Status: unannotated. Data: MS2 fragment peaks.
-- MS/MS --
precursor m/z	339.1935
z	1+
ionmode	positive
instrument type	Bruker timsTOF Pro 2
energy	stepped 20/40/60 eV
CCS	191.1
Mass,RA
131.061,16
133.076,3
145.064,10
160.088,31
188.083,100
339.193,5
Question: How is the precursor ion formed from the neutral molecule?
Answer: [M+H]+
Question: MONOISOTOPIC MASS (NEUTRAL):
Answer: 338.1855
Question: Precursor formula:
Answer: C18H23N6O+
Question: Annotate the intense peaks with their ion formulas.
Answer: 188.083 C10H10N3O+; 160.088 C9H10N3+; 133.076 C8H9N2+; 131.061 C8H7N2+
Question: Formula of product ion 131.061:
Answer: C8H7N2+
Question: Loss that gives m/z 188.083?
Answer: C8H13N3
Question: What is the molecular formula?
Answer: C18H22N6O
Question: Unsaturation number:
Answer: 11
Question: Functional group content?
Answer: amide; benzene ring; piperidine; imidazole; pyrazole
Question: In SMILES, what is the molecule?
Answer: CN(C)c1nc2cc(C(=O)N3CCCCC3c3cc[nH]n3)ccc2[nH]1
